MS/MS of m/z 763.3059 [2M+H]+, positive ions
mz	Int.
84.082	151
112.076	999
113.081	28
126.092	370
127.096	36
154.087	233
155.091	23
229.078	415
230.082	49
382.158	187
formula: C21H20FN3O3
precursor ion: C42H41F2N6O6+
diagnostic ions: 84.082 = tetrahydropyridinium (piperidine type)
groups: amide; benzene ring; piperidine; aryl fluoride
smiles: CC(=O)N1CCC(C(=O)Nc2ccc3nc(-c4ccc(F)cc4)oc3c2)CC1
instrument: Bruker timsTOF Pro 2
collision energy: 60 eV
ccs: 272.4
